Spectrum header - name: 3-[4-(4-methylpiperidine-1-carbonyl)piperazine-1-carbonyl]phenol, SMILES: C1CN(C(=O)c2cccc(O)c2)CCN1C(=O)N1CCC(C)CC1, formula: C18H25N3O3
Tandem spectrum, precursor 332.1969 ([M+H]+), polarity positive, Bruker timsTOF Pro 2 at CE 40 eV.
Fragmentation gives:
- Abundant: 83.0865 [C6H11+] 121.0292 [C7H5O2+] 126.0919 [C7H12NO+]
- Less abundant: 84.0817 [C5H10N+] 93.0343 [C6H5O+] 97.0654 [C6H9O+] 98.0972 [C6H12N+]
